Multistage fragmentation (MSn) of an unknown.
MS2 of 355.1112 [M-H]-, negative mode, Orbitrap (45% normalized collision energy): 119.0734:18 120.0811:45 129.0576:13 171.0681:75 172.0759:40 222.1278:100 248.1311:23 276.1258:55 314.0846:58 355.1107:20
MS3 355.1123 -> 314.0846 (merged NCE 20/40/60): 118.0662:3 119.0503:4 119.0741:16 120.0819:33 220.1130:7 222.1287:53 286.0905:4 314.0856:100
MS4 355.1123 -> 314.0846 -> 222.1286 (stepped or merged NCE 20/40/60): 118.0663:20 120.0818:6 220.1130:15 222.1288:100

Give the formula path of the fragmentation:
C19H19N2O3S- -(C2H3N)-> C17H16NO3S-
1. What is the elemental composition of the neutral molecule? C19H20N2O3S
2. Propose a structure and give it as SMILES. Cc1cc(C)cc(NS(=O)(=O)c2ccc(-c3c(C)noc3C)cc2)c1
3. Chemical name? 4-(3,5-DIMETHYL-1,2-OXAZOL-4-YL)-N-(3,5-DIMETHYLPHENYL)BENZENE-1-SULFONAMIDE
